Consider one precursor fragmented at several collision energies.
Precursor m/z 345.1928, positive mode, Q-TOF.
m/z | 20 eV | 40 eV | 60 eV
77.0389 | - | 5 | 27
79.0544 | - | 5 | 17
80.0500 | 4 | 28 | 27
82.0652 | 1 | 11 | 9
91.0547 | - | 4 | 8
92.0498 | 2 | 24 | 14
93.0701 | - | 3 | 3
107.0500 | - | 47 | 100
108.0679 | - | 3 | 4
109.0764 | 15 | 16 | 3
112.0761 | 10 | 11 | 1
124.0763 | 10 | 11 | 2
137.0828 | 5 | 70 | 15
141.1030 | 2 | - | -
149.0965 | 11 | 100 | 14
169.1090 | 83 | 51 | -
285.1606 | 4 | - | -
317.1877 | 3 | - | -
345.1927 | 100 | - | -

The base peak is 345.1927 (C18H25N4O3+) when the collision energy is low and 107.0500 (C7H7O+) when it is high.
Which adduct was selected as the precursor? [M+H]+
Which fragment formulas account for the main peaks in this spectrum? 169.1090 C7H13N4O+; 149.0965 C10H13O+; 137.0828 C6H9N4+; 124.0763 C7H10NO+; 112.0761 C6H10NO+; 107.0500 C7H7O+; 92.0498 C6H6N+; 82.0652 C5H8N+
Formula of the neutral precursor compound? C18H24N4O3
Structure, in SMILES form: CCCOc1cccc(CC(=O)N2CC(OC)C(c3c[nH]nn3)C2)c1
